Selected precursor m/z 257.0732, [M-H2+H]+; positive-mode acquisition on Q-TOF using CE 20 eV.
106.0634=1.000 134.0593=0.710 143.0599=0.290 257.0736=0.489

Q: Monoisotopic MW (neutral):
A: 258.0827
Q: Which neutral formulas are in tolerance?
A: C13H16ClFO2 (-2.8 ppm), C8H19ClN2O3S (+4.2 ppm), C14H14N2OS (-4.3 ppm), C6H16ClFN6S (-5.4 ppm); 25 CHNOPSFCl formulas within 10 ppm
Q: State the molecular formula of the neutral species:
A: C14H14N2OS
Q: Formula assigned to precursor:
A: C14H13N2OS+
Q: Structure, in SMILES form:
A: Cc1ccc(C(=O)Nc2ccc3c(c2)CCN3)s1
